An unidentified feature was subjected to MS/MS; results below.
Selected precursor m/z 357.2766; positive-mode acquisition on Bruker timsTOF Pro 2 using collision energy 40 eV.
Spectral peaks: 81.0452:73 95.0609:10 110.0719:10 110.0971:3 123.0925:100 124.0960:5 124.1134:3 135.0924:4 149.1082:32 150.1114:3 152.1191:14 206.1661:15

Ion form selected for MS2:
[M+H]+
Proposed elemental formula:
C20H32N6
SMILES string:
CC(C)n1cc(CNCC2CCCN(C3CC3)C2c2ccnn2C)cn1
